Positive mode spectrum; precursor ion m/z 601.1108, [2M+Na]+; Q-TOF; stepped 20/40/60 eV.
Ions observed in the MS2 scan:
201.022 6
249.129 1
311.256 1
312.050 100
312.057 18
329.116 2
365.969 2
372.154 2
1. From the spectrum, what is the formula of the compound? C11H15NO6S
2. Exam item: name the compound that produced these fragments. 3-(3,4-dimethoxybenzenesulfonamido)propanoic acid
3. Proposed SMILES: COc1ccc(S(=O)(=O)NCCC(=O)O)cc1OC
